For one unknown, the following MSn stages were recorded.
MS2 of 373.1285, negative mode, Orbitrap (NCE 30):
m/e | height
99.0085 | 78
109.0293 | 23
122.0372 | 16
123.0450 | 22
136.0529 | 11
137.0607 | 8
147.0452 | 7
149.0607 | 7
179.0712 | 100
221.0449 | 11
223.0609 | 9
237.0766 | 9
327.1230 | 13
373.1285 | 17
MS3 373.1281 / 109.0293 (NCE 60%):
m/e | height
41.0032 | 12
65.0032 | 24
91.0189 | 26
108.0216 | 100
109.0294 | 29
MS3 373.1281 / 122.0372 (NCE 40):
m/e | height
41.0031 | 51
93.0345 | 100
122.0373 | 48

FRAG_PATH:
C20H21O7-, minus C14H16O5 gives C6H5O2-
C20H21O7-, minus C13H15O5 gives C7H6O2-
Adduct:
[M-H]-
Anyone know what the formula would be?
C20H22O7
Identify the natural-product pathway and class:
Shikimates and Phenylpropanoids > Lignans
What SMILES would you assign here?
COc1cc(CC2COC(=O)C2(O)Cc2ccc(O)c(OC)c2)ccc1O
